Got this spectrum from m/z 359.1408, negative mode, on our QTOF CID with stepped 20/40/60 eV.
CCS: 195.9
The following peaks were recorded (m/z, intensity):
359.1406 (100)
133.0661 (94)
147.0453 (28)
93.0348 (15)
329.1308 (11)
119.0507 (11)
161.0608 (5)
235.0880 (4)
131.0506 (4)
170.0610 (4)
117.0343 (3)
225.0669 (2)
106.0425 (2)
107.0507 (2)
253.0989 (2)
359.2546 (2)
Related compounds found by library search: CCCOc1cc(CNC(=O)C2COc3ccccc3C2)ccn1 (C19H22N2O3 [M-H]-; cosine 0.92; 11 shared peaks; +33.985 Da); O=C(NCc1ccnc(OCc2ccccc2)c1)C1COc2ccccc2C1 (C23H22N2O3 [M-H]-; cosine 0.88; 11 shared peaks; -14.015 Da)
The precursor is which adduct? [M-H]-
Exact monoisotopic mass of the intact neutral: 360.1474
Chemical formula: C22H20N2O3
Interpreted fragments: 329.1308 C21H17N2O2-; 147.0453 C9H7O2-; 133.0661 C9H9O-; 119.0507 C8H7O-; 93.0348 C6H5O-
In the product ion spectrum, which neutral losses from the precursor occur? CH2O (formaldehyde) to 329.1308
Identify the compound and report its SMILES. O=C(NCc1ccnc(Oc2ccccc2)c1)C1COc2ccccc2C1
Structure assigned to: N-[(2-phenoxypyridin-4-yl)methyl]-3,4-dihydro-2H-1-benzopyran-3-carboxamide
